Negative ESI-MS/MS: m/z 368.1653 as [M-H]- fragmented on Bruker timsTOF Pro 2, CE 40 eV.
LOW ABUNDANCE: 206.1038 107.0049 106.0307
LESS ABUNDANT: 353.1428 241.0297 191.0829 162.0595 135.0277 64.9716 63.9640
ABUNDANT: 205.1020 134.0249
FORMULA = C17H27N3O4S
NEUTRAL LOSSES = CH3 (a methyl radical) to 353.1428
GROUPS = amide, methoxy, sulfonamide, benzene ring
SMILES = CCN(CC(=O)Nc1ccc(OC)cc1)S(=O)(=O)N1CCCCCC1
